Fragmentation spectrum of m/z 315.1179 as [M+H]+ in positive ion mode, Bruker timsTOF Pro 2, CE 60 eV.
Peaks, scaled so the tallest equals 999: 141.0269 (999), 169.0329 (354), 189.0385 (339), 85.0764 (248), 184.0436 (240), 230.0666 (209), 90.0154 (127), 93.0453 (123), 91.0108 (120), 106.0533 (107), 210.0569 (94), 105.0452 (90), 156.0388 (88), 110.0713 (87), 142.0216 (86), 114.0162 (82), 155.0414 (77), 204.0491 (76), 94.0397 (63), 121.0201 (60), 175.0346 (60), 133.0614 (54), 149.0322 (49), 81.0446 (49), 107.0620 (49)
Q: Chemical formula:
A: C12H13F3N6O
Q: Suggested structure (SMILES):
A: CC1CC(=O)NCCN1c1ccc2nnc(C(F)(F)F)n2n1
Q: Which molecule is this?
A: 7-methyl-1-[3-(trifluoromethyl)-[1,2,4]triazolo[4,3-b]pyridazin-6-yl]-1,4-diazepan-5-one
